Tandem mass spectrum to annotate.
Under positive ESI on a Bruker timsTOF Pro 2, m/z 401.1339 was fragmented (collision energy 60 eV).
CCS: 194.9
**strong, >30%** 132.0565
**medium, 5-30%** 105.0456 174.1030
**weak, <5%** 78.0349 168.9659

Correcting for [M+H]+, the parent compound comes out at 401.1339 - 1.0073 = 400.1266 Da.
Allowing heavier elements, C20H25BrN4 fits at +0.9 ppm (RDBE 10).
Proposed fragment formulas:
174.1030 C10H12N3+, loss of C10H14BrN
132.0565 C7H6N3+, loss of C13H20BrN
Cleavage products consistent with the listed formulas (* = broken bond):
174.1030 *Cc1cnc2c(cnn2C(C)C)c1
132.0565 *Cc1cnc2c(cnn2*)c1
The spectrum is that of [1-(4-bromophenyl)-2-methylpropan-2-yl]({[1-(propan-2-yl)-1H-pyrazolo[3,4-b]pyridin-5-yl]methyl})amine, C20H25BrN4, SMILES c1(CC(C)(C)NCc2cnc3c(cnn3C(C)C)c2)ccc(Br)cc1.
